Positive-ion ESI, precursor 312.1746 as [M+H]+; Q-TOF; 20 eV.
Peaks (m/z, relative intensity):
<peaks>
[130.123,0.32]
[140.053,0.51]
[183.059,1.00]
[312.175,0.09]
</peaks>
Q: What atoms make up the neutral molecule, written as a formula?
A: C15H25N3O2S
Q: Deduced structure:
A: C1COC(C)(CC)CN1C(=O)NC(C)c1ncc(CC)s1
